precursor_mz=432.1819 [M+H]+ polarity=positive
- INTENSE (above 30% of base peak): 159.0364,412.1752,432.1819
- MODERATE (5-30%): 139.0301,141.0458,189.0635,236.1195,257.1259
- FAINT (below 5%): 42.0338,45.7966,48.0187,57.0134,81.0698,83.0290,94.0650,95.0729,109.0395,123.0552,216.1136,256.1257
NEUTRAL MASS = 431.1745
FORMULA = C19H22F5N5O
FRAGMENTS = 412.1752 C19H22F4N5O+, 257.1259 C13H16F3N2+, 236.1195 C12H15FN3O+, 189.0635 C8H8F3N2+, 159.0364 C6H5F2N2O+, 141.0458 C6H6FN2O+, 139.0301 C6H4FN2O+, 123.0552 C6H7N2O+
SMILES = CN(CC1CCN(C(=O)c2cn(C)nc2C(F)F)CC1)c1cc(C(F)(F)F)ccn1
INSTRUMENT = Orbitrap ID-X, MSn scans merged into one pseudo-MS2
COLLISION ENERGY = stepped or merged NCE 20/30/40/60
